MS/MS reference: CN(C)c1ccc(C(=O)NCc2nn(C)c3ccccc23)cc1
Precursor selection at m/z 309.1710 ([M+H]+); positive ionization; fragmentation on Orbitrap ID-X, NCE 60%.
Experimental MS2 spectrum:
+++, 30-100%: 148.0762 [C9H10NO+] | ++, 5-30%: 145.0766 [C9H9N2+], 120.0812 [C8H10N+], 79.0544 [C6H7+], 42.0339 [C2H4N+] | +, 0-5%: 118.0655 [C8H8N+], 105.0575 [C7H7N+], 91.0544 [C7H7+]
